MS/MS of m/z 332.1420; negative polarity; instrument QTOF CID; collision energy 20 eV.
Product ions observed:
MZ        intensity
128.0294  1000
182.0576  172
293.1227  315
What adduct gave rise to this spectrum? [M-H]-. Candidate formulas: C17H20FN3O3 (+1.2 ppm), C15H25FNO4P (-3.7 ppm), C16H25ClFNO3 (-4.3 ppm), C12H20F5N3O2 (+5.1 ppm), C15H19F4N3O (+8.6 ppm); 47 CHNOPSFCl formulas within 10 ppm. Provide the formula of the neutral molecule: C17H20FN3O3. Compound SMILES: Cc1ccc(F)c(OCC(=O)NC2(c3nc(C)c[nH]3)CCOC2)c1. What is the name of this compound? 2-(2-fluoro-5-methylphenoxy)-N-[3-(4-methyl-1H-imidazol-2-yl)oxolan-3-yl]acetamide.
